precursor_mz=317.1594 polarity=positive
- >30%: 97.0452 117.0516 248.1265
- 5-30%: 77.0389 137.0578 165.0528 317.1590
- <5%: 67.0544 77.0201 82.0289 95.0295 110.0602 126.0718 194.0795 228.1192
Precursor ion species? [M+H]+. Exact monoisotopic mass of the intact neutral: 316.1511. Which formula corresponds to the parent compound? C14H19F3N4O. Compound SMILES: C(=O)(N1CCCC(n2ccnn2)C1)C1(C(F)(F)F)CCCC1. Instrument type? Bruker timsTOF Pro 2. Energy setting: stepped 20/40/60 eV. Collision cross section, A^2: 165.7.
